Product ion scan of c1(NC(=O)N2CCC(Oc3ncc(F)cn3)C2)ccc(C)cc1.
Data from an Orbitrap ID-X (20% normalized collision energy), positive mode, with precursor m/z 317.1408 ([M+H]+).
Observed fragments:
70.065 34 C4H8N+
96.044 2 C5H6NO+
184.088 3 C8H11FN3O+
203.118 19 C12H15N2O+
210.068 100 C9H9FN3O2+
317.141 12 C16H18FN4O2+
